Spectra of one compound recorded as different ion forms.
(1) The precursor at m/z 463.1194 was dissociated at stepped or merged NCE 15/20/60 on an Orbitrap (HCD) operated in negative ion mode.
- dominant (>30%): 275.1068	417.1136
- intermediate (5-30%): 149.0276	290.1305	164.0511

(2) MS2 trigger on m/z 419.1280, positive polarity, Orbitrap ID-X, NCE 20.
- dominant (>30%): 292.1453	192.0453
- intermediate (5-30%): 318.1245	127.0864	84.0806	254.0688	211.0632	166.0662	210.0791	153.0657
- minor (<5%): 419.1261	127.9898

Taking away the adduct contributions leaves 418.1212 from 463.1194 as [M+HCOO]-; 418.1207 from 419.1280 as [M+H]+.
{"formula": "C20H20ClFN4O3", "fragments": "from the [M+H]+ precursor, 318.1245 C16H17FN3O3+, 292.1453 C15H19FN3O2+, 192.0453 C10H7FNO2+, 127.0864 C6H11N2O+, 84.0806 C5H10N+", "smiles": "O=C(NC1CCN(C(=O)c2cc(Cl)c[nH]2)CC1)c1cc2c(OC)ccc(F)c2[nH]1"}
